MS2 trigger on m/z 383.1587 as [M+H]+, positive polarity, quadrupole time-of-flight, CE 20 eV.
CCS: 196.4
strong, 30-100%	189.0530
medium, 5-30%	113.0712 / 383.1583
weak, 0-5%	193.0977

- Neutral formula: C19H21F3N2O3
- Canonical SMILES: Cc1ccoc1C(=O)N1CCN(Cc2ccc(OCC(F)(F)F)cc2)CC1
